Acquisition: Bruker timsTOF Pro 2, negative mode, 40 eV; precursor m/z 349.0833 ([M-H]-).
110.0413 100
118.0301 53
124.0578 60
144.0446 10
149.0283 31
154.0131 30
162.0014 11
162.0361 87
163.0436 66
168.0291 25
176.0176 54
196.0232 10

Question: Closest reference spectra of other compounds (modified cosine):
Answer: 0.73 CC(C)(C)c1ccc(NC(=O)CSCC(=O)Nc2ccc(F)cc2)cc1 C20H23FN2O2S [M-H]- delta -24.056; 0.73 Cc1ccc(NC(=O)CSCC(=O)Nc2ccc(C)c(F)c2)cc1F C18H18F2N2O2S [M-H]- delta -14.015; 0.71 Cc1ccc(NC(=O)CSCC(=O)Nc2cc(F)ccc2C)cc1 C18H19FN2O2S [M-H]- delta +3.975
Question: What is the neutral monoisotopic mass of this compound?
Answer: 350.0901
Question: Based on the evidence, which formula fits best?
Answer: C17H16F2N2O2S
Question: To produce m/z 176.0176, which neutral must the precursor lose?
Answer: C8H9F2NO
Question: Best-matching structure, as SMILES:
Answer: c1ccc(F)c(NC(=O)CSCC(=O)Nc2ccc(C)c(F)c2)c1
